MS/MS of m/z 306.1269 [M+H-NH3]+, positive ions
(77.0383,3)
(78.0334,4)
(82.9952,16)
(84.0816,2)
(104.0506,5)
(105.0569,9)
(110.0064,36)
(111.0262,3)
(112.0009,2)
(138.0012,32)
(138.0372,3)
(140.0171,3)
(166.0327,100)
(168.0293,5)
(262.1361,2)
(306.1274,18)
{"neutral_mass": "322.1463", "formula": "C15H22N4O2S", "precursor_ion": "C15H20N3O2S+", "smiles": "CCSc1ccc(C(=O)N2CCCCC2CNC(N)=O)cn1", "instrument": "Bruker timsTOF Pro 2", "collision_energy": "stepped 20/40/60 eV", "ccs": "175.8"}
